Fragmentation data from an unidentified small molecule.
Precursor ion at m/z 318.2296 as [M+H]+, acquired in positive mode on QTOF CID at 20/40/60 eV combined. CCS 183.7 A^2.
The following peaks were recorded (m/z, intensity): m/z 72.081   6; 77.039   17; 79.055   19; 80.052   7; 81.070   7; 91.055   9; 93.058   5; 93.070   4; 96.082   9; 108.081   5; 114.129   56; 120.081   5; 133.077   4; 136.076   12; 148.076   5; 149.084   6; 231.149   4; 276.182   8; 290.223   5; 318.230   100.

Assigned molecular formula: C17H27N5O. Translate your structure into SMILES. CC(C)N(Cc1cn(Cc2noc3c2CCCC3)nn1)C(C)C. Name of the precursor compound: bis(propan-2-yl)({1-[(4,5,6,7-tetrahydro-1,2-benzoxazol-3-yl)methyl]-1H-1,2,3-triazol-4-yl}methyl)amine.
